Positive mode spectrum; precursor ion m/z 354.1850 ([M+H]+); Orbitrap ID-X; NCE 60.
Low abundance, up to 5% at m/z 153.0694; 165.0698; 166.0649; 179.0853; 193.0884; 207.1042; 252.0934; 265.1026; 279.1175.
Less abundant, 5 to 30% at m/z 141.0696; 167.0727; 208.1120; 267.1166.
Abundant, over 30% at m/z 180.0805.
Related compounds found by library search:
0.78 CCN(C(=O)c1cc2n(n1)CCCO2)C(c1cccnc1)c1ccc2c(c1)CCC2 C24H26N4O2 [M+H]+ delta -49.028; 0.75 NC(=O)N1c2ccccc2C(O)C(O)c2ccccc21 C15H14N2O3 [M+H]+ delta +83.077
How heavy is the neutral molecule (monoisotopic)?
353.1780
Which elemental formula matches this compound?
C25H23NO
Major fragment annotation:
279.1175 C22H15+, 267.1166 C21H15+, 208.1120 C15H14N+, 207.1042 C15H13N+, 180.0805 C13H10N+, 167.0727 C12H9N+, 165.0698 C13H9+, 141.0696 C11H9+
Predicted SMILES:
C1CCC(C(O)(c2ccc3ccccc3c2)c2ccc3ccccc3c2)N1
Annotated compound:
(R)-DI-2-NAPHTHYLPROLINOL
